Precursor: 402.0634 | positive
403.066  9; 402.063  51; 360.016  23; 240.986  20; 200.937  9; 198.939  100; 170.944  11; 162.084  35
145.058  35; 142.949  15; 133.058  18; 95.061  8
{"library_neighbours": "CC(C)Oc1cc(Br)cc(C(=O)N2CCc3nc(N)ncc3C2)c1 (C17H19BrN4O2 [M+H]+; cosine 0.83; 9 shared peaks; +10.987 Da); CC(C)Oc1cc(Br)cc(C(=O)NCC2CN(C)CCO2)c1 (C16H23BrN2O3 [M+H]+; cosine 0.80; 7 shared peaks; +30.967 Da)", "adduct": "[M+H]+", "formula": "C16H18BrF2N3O2", "fragments": "360.016 C13H13BrF2N3O2+; 240.986 C10H10BrO2+; 198.939 C7H4BrO2+; 162.084 C6H10F2N3+; 145.058 C6H7F2N2+", "neutral_losses": "C3H6 (propene) to 360.016", "groups": "amide, benzene ring, imidazole, aryl bromide", "smiles": "CC(C)Oc1cc(Br)ccc1C(=O)NCCc1nccn1C(F)F", "instrument": "Bruker timsTOF Pro 2", "collision_energy": "stepped 20/40/60 eV", "ccs": "187.1"}
